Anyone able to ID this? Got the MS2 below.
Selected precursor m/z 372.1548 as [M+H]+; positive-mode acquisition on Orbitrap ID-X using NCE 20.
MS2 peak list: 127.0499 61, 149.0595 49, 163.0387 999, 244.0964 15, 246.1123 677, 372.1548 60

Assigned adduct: [M+H]+. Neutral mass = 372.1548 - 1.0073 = 371.1475 Da.
39 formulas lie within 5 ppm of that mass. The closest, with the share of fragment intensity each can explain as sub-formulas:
C13H22N7O4P +1.2 ppm, 100%
C19H21N3O5 -1.6 ppm, 100%
C12H18FN9O4 +2.5 ppm, 100%
Tied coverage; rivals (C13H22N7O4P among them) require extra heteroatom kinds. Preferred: C19H21N3O5, -1.6 ppm, RDBE 11.
Main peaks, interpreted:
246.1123 C14H16NO3+, loss of C5H6N2O2
163.0387 C9H7O3+, loss of C10H15N3O2
149.0595 C9H9O2+, loss of C10H13N3O3
127.0499 C5H7N2O2+, loss of C14H15NO3
Here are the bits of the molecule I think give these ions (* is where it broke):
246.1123 *C1CCN(C(=O)c2cccc3c2OCCO3)CC1
163.0387 *C(=O)c1cccc2c1OCCO2
127.0499 *Oc1ncc(OC)cn1
Formula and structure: C19H21N3O5; COc1cnc(OC2CCN(C(=O)c3cccc4c3OCCO4)CC2)nc1
